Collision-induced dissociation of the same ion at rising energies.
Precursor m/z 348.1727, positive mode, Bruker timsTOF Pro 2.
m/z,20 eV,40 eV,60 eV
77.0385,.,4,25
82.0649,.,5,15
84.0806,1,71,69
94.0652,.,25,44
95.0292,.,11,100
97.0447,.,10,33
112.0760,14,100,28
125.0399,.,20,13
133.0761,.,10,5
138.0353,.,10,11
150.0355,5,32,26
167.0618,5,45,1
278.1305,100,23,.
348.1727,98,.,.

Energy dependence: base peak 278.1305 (C14H17FN3O2+) at low CE -> 95.0292 (C6H4F+) at high CE.
{"adduct": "[M+H]+", "formula": "C18H22FN3O3", "smiles": "CC(C)C(=O)N1CCC(c2nc(COc3cccc(F)c3)no2)CC1"}
